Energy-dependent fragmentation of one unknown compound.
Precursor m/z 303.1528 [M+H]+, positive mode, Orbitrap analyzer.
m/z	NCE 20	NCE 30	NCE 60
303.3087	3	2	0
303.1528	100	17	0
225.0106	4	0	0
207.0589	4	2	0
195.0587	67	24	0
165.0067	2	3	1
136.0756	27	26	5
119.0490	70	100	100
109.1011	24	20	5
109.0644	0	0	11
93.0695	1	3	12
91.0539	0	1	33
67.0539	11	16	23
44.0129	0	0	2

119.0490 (C8H7O+) becomes the base peak at high energy, while 303.1528 (C17H23N2OS+) holds that role at low energy.
{"fragments": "195.0587 C9H11N2OS+; 136.0756 C8H10NO+; 119.0490 C8H7O+; 109.1011 C8H13+; 93.0695 C7H9+; 91.0539 C7H7+; 67.0539 C5H7+", "formula": "C17H22N2OS", "smiles": "Cc1ccccc1C(=O)NC(=S)NCCC1=CCCCC1"}
